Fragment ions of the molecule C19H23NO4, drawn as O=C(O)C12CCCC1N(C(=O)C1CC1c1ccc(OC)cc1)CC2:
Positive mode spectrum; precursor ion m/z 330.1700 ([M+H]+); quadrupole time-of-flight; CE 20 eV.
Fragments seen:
Ion m/z | Int.
--- | ---
110.0967 | 20
138.0925 | 9
147.0812 | 8
156.1023 | 21
160.0521 | 8
175.0759 | 95
284.1644 | 6
330.1707 | 100
Ion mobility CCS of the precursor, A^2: 179.1
